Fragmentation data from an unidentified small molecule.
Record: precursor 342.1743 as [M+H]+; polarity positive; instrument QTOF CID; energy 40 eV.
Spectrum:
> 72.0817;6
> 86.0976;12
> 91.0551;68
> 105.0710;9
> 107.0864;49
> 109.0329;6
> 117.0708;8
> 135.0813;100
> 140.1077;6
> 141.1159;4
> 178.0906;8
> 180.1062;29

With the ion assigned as [M+H]+, the free molecule has mass 342.1743 - 1.0073 = 341.1670.
Taking C17H27NO4S from the 39 candidates at 10 ppm (+2.8 ppm error, RDBE 5).
Identify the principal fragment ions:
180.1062 C7H18NO2S+, loss of C10H10O2
178.0906 C7H16NO2S+, loss of C10H12O2
135.0813 C9H11O+, loss of C8H17NO3S
117.0708 C9H9+, loss of C8H19NO4S
109.0329 C3H9O2S+, loss of C14H19NO2
107.0864 C8H11+, loss of C9H17NO4S
105.0710 C8H9+, loss of C9H19NO4S
91.0551 C7H7+, loss of C10H21NO4S
86.0976 C5H12N+, loss of C12H16O4S
Substructure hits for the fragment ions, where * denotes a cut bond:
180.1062 *N(CC)C(C)CS(=O)(=O)CC
178.0906 *N(CC)C(C)CS(=O)(=O)CC
135.0813 *C(C)Oc1ccc(C)cc1
109.0329 *CS(=O)(=O)CC
Pretty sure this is CCN(C(=O)C(C)Oc1ccc(C)cc1)C(C)CS(=O)(=O)CC - formula checks out as C17H27NO4S.
